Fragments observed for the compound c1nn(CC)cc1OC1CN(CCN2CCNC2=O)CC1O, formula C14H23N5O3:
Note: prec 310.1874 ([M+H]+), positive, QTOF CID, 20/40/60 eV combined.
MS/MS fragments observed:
**major, over 30%** 113.071 [C5H9N2O+] 310.188 [C14H24N5O3+]
**moderate, 5 to 30%** 182.129 [C9H16N3O+] 142.098 [C6H12N3O+] 70.065 [C4H8N+] 71.060 [C3H7N2+]
**minor, up to 5%** 96.081 [C6H10N+]
Ion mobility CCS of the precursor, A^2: 177.0
